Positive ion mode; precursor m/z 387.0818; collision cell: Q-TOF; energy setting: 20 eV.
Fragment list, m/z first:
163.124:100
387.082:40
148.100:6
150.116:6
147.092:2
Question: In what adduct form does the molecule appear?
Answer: [M+H]+
Question: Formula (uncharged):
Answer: C18H19BrN4O
Question: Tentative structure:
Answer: CN(C)c1ccccc1N(C)Cc1nnc(-c2ccccc2Br)o1
Question: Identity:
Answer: N1-{[5-(2-bromophenyl)-1,3,4-oxadiazol-2-yl]methyl}-N1,N2,N2-trimethylbenzene-1,2-diamine
